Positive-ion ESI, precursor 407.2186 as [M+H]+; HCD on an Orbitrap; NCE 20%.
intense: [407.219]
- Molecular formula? C22H26N6O2
